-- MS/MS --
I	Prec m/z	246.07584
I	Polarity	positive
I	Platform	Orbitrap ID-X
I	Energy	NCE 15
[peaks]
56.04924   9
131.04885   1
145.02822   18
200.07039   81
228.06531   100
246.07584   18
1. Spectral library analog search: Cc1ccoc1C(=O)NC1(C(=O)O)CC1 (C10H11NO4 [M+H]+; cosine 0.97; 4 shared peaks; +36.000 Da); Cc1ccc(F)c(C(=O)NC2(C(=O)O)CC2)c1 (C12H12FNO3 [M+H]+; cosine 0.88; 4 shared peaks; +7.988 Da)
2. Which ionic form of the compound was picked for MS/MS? [M+H]+
3. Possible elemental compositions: C13H11NO4 (-1.0 ppm), C7H12N5O3P (+3.2 ppm), C14H12FNS (+4.5 ppm); 10 CHNOPSFCl formulas within 5 ppm
4. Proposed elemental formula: C13H11NO4
5. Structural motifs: carboxylic acid, amide, benzene ring, furan
6. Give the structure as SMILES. O=C(NC1(C(=O)O)CC1)c1cc2ccccc2o1
